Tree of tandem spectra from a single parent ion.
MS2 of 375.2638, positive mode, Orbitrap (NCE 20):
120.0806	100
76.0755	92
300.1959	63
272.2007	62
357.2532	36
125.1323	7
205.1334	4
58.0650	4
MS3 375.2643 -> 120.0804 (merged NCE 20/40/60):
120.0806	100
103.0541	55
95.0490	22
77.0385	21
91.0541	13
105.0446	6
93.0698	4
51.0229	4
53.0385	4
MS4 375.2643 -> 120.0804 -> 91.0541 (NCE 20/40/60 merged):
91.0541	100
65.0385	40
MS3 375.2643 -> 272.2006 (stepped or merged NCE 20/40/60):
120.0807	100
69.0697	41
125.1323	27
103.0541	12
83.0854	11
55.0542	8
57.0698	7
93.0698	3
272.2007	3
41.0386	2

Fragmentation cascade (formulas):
C22H35N2O3+ -(C14H25NO3)-> C8H10N+ -(CH3N)-> C7H7+
C22H35N2O3+ -(C4H9NO2)-> C18H26NO+
1. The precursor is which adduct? [M+H]+
2. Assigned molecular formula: C22H34N2O3
3. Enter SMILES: OCC(C)NC(=O)C(Cc1ccccc1)NC(=O)C1CCC(C(C)C)CC1
